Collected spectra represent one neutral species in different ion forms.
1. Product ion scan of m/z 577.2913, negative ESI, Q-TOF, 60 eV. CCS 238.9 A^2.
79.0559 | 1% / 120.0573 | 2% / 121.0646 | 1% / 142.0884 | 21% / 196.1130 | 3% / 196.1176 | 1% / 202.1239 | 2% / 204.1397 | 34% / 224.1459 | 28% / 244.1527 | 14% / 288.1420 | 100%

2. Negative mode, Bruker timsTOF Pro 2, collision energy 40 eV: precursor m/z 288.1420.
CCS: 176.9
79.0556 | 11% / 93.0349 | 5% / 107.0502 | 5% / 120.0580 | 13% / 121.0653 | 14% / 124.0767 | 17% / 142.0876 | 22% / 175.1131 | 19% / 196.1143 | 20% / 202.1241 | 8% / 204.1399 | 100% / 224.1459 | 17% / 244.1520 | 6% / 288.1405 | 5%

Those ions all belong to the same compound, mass 289.1493 from 577.2913 as [2M-H]-; 289.1493 from 288.1420 as [M-H]-.
{"formula": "C14H21F2NO3", "fragments": "from the [M-H]- precursor, 224.1459 C13H19FNO-; 204.1399 C13H18NO-; 196.1143 C11H15FNO-; 175.1131 C12H15O-; 142.0876 C7H12NO2-", "smiles": "O=C(O)CC1CCN(C(=O)C2CCC(F)(F)CC2)CC1"}
